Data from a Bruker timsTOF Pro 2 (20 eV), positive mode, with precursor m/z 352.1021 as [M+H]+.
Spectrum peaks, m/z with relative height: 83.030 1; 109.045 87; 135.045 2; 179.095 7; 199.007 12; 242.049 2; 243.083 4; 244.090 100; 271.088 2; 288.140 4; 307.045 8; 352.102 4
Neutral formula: C17H18FNO4S
Does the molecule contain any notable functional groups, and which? sulfonamide; benzene ring; aryl fluoride
Write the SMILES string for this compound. O1CCOc2cc(S(=O)(=O)N(CC)Cc3cccc(F)c3)ccc21
